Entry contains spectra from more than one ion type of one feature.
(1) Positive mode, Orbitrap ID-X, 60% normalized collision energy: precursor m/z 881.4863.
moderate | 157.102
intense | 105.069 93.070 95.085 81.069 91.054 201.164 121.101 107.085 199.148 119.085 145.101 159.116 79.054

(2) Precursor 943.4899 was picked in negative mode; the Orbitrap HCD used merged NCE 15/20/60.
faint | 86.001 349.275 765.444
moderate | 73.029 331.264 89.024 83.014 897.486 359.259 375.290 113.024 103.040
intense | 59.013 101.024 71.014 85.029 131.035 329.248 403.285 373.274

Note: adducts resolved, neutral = 898.4896 from 881.4863 as [M+H-H2O]+, 898.4917 from 943.4899 as [M+HCOO]-.
- So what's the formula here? C46H74O17
- Assign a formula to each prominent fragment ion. from the [M+H-H2O]+ precursor, 95.085 C7H11+, 93.070 C7H9+, 91.054 C7H7+, 81.069 C6H9+, 79.054 C6H7+
- Based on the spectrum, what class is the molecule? Lipids and lipid-like molecules / Steroids and steroid derivatives
- Putative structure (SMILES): CC(C)=CC1CC(O)(C2CCC3(C)C2CCC2C4(C=O)CCC(OC5OCC(O)C(OC6OCC(O)C(O)C6O)C5OC5OC(C)C(O)C(O)C5O)C(C)(C)C4CCC23C)C(O)O1
- Identify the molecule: Gypenoside A
